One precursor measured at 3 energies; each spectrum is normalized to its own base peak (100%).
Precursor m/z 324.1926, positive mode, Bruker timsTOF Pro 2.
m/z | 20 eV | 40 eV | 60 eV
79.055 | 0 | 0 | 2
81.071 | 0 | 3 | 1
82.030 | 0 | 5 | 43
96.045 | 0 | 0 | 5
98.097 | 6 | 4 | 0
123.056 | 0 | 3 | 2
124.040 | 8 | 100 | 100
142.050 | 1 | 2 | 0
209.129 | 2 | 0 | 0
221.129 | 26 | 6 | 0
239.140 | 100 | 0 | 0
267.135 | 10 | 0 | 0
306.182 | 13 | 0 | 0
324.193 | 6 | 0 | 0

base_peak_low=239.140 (C12H19N2O3+); base_peak_high=124.040 (C6H6NO2+)
Adduct:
[M+H]+
Propose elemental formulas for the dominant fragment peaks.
306.182 C16H24N3O3+, 267.135 C13H19N2O4+, 239.140 C12H19N2O3+, 221.129 C12H17N2O2+, 124.040 C6H6NO2+, 82.030 C4H4NO+
Identify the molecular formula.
C16H25N3O4
Report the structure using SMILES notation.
Cc1nc(C(=O)NC(CCCC)C(O)C(=O)NC2CC2)c(C)o1
